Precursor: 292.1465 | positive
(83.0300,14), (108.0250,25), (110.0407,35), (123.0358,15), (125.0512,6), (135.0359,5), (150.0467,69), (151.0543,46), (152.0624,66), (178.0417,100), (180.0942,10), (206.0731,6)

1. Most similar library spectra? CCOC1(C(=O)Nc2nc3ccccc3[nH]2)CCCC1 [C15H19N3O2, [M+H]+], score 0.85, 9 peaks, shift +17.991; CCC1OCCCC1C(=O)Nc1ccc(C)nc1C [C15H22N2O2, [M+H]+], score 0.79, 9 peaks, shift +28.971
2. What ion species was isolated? [M+H]+
3. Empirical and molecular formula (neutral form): C15H18FN3O2
4. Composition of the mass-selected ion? C15H19FN3O2+
5. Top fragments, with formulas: 206.0731 C10H9FN3O+, 180.0942 C9H11FN3+, 178.0417 C8H5FN3O+, 152.0624 C7H7FN3+, 150.0467 C7H5FN3+, 135.0359 C7H4FN2+
6. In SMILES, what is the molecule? CCn1c(NC(=O)C2CCOC2C)nc2cc(F)ccc21
7. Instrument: Bruker timsTOF Pro 2
8. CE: 60 eV
9. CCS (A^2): 164.6
